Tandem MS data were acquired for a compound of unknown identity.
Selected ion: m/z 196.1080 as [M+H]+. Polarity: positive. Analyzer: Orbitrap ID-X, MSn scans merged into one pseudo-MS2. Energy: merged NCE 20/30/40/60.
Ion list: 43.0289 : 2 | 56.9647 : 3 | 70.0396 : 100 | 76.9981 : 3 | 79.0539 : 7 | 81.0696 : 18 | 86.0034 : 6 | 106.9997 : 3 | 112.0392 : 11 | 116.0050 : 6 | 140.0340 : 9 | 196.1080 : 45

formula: C9H13N3O2
groups: carboxylic acid
smiles: O=C(O)C1CCCCC1n1cncn1
